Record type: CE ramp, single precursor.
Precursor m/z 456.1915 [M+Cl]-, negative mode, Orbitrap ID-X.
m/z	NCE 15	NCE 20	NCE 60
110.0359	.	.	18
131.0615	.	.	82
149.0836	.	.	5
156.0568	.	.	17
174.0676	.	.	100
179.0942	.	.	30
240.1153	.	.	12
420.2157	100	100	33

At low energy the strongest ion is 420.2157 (C22H26N7O2-), but at high energy 174.0676 (C9H8N3O-) outgrows it.
Peak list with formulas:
420.2157 C22H26N7O2-, 179.0942 C8H11N4O-, 174.0676 C9H8N3O-, 156.0568 C9H6N3-, 131.0615 C8H7N2-
Composition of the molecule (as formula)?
C22H27N7O2
Annotated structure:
Cc1nc2c(C(=O)NC3CCCN(c4cc(N5CCOCC5)ncn4)C3)cccc2[nH]1
